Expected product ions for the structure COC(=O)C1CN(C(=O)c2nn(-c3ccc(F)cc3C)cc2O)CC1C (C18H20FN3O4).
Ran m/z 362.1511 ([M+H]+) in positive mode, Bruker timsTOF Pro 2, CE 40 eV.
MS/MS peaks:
WEAK (0-5%) at m/z 109.0445 [C7H6F+], 121.0766, 83.0493 [C5H7O+].
MEDIUM (5-30%) at m/z 144.1025 [C7H14NO2+], 112.0759 [C6H10NO+], 136.0561, 84.0809 [C5H10N+].
STRONG (30-100%) at m/z 219.0571 [C11H8FN2O2+].
CCS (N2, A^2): 187.8
